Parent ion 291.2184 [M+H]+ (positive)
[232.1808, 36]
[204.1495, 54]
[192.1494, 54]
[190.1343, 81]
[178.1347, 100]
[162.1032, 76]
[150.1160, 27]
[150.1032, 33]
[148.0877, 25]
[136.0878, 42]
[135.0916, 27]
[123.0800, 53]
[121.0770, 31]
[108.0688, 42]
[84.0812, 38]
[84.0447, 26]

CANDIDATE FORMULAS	C16H26N4O (+1.6 ppm), C14H31N2O2P (-4.1 ppm), C15H30O5 (+6.2 ppm); 7 CHNOPSFCl formulas within 10 ppm
FORMULA	C16H26N4O
PRECURSOR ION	C16H27N4O+
FRAGMENTS	204.1495 C12H18N3+; 192.1494 C11H18N3+; 190.1343 C11H16N3+; 178.1347 C10H16N3+; 162.1032 C9H12N3+; 136.0878 C7H10N3+; 108.0688 C6H8N2+; 84.0812 C5H10N+
RDBE	6
GROUPS	amide; piperidine; pyrimidine
SMILES	C1(C(=O)NC)CCCN(c2cc(C)nc(CCCC)n2)C1
INSTRUMENT	Bruker timsTOF Pro 2
COLLISION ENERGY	60 eV
CCS	174.2
